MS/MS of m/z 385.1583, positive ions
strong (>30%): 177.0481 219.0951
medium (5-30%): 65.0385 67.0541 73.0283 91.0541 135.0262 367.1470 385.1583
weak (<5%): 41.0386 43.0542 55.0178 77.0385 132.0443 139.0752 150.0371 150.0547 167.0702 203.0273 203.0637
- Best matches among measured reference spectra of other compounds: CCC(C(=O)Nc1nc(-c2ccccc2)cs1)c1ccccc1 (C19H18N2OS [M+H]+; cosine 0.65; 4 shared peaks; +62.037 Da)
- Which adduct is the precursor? [M+H]+
- Monoisotopic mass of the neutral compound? 384.1508
- Formulas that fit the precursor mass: C12H26FN6O3PS (+0.4 ppm), C21H24N2O3S (+0.7 ppm), C17H27ClF2O5 (-1.3 ppm), C16H19F3N6O2 (-3.0 ppm), C20H29ClO3S (-4.1 ppm); 55 CHNOPSFCl formulas within 5 ppm
- Suggest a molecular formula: C21H24N2O3S
- Give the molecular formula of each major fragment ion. 219.0951 C12H15N2S+; 177.0481 C9H9N2S+; 91.0541 C7H7+
- Substructures: carboxylic acid, amide, benzene ring, thiazole
- Structure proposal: CC(C)c1ccc(-c2csc(NC(=O)C3C4CCC(C4)C3C(=O)O)n2)cc1
- Can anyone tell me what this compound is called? 3-({[4-(4-isopropylphenyl)-1,3-thiazol-2-yl]amino}carbonyl)bicyclo[2.2.1]heptane-2-carboxylic acid
- MS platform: Orbitrap ID-X, MSn scans merged into one pseudo-MS2
- Collision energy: stepped or merged NCE 20/30/40/60
